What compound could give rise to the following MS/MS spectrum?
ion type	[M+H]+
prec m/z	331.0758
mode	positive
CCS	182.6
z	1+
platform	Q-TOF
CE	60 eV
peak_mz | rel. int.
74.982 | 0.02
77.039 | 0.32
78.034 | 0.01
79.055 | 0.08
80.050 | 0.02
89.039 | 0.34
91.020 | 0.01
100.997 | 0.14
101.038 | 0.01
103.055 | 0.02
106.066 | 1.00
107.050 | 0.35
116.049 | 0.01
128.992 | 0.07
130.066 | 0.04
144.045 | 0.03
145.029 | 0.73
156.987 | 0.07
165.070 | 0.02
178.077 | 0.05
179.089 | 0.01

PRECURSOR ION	C16H15N2O4S+
DIAGNOSTIC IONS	77.039 = phenyl
FORMULA	C16H14N2O4S
SMILES	c1cc(S(N)(=O)=O)ccc1CNC(=O)c1cc2ccccc2o1
